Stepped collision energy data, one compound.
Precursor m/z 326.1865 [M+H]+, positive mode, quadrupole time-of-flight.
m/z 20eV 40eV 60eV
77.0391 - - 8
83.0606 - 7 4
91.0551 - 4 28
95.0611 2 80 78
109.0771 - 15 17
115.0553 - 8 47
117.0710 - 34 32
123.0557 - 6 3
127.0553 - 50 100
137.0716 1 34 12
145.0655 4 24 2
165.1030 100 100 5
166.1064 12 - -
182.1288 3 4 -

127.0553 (C10H7+) becomes the base peak at high energy, while 165.1030 (C9H13N2O+) holds that role at low energy.
{"fragments": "165.1030 C9H13N2O+, 145.0655 C10H9O+, 137.0716 C7H9N2O+, 127.0553 C10H7+, 117.0710 C9H9+, 115.0553 C9H7+, 109.0771 C6H9N2+, 95.0611 C5H7N2+", "formula": "C19H23N3O2", "smiles": "Cn1cc(C2OCCCC2NC(=O)C2CC2c2ccccc2)cn1"}
